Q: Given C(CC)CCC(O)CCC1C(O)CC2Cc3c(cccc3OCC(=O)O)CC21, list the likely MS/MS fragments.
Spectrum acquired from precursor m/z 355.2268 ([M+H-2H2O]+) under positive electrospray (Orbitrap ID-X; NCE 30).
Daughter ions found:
- S [above 30% of base peak]: 203.0699, 95.0851, 215.0699, 243.1012, 81.0695, 157.0643, 217.0856, 197.0956
